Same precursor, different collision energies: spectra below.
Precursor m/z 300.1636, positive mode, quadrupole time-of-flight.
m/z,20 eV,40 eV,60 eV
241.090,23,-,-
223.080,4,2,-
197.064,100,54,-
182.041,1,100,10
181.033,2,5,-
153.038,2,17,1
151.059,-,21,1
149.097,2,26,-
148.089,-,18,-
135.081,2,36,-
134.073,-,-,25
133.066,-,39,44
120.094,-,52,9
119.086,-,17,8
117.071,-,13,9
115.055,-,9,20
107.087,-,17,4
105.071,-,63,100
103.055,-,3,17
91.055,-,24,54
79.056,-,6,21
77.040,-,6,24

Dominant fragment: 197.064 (C10H13O2S+) at low energy, 105.071 (C8H9+) at high energy.
ADDUCT	[M+H]+
FORMULA	C15H25NO3S
SMILES	CCOc1cc(C)c(C(C)C)cc1S(=O)(=O)NC(C)C
